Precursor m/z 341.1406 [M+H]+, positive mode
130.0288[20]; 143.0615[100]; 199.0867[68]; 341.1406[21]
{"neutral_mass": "340.1336", "formula": "C18H17FN4O2", "fragments": "199.0867 C12H11N2O+; 143.0615 C6H8FN2O+; 130.0288 C8H4NO+", "smiles": "CCc1ncnc(OC2CCN(C(=O)c3cccc(C#N)c3)C2)c1F", "instrument": "Orbitrap ID-X", "collision_energy": "15% (normalized)"}
